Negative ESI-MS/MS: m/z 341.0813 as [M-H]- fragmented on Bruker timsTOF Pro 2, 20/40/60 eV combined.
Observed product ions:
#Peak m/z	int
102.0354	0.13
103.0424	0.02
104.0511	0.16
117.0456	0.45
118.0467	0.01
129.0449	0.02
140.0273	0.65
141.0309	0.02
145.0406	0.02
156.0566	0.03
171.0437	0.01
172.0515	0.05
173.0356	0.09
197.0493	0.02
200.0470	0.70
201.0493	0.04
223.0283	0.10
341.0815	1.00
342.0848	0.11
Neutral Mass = 342.0884
Formula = C17H15ClN4O2
Rdbe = 12
Smiles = Cc1ccc(NC(=O)CNC(=O)c2cnn3ccccc23)c(Cl)c1
